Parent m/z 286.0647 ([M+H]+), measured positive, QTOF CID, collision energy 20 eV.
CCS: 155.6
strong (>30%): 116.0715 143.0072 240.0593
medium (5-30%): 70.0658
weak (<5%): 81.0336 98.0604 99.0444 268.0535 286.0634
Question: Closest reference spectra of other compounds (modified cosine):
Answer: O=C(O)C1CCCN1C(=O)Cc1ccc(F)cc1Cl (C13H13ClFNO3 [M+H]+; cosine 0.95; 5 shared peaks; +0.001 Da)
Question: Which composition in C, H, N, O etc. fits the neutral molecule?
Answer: C13H13ClFNO3
Question: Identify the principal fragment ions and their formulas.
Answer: 240.0593 C12H12ClFNO+, 143.0072 C7H5ClF+, 116.0715 C5H10NO2+
Question: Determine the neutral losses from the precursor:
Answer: CH2O2 (formic acid (or H2O + CO)) to 240.0593
Question: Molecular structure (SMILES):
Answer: O=C(Cc1c(F)cccc1Cl)NC1(C(=O)O)CCC1
